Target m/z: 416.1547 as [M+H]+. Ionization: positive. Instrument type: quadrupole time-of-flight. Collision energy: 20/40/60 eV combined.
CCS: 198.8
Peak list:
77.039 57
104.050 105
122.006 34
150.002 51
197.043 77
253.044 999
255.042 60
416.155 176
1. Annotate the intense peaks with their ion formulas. 253.044 C14H9N2OS+, 104.050 C7H6N+, 77.039 C6H5+
2. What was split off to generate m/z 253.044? C9H13N3
3. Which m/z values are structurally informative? 77.039 = phenyl
4. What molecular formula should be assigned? C23H21N5OS
5. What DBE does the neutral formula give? 16
6. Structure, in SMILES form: O=C(c1cn(-c2ccccc2)nc1-c1cccs1)N1CCN(c2ccccn2)CC1
